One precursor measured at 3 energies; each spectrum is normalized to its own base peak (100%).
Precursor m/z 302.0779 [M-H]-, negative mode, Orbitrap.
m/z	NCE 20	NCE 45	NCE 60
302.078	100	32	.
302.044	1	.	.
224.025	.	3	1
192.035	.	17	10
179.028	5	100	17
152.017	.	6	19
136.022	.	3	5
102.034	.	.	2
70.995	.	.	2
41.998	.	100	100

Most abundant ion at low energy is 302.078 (C15H13FN3OS-); at high energy it is 41.998 (CNO-).
1. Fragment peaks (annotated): 192.035 C9H8N2OS-; 179.028 C8H7N2OS-; 41.998 CNO-
2. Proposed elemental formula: C15H14FN3OS
3. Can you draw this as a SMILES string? Cc1sc2nc(CNc3ccc(F)cc3)[nH]c(=O)c2c1C
